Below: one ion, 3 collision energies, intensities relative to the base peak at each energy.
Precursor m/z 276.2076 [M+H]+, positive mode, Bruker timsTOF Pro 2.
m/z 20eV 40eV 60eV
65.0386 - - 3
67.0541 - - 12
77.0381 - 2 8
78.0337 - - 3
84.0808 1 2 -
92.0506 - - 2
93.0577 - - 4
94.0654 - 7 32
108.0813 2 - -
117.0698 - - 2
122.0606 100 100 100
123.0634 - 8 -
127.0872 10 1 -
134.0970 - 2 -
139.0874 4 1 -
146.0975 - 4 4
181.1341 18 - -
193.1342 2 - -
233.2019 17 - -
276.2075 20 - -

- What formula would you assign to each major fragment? 181.1341 C10H17N2O+, 127.0872 C6H11N2O+, 122.0606 C7H8NO+, 94.0654 C6H8N+, 67.0541 C5H7+
- What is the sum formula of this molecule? C16H25N3O
- Structure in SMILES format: Cc1ccc(C(=O)N2CCC(NCC3CC3)CC2)n1C
